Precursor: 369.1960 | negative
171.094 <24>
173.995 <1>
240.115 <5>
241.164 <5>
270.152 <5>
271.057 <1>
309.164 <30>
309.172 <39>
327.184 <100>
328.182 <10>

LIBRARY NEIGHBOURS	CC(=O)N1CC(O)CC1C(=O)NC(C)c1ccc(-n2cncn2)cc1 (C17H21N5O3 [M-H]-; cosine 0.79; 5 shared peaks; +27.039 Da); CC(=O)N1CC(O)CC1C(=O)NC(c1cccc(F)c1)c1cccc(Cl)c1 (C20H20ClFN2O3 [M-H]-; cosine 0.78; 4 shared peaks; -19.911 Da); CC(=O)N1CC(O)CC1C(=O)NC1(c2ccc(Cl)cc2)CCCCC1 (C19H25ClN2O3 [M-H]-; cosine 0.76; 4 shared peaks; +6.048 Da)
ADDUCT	[M-H]-
FORMULA	C20H26N4O3
RDBE	10
SMILES	CC(=O)N1CC(O)CC1C(=O)NC(C)c1ccc(-n2nc(C)cc2C)cc1
INSTRUMENT	Bruker timsTOF Pro 2
COLLISION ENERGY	40 eV
CCS	220.8
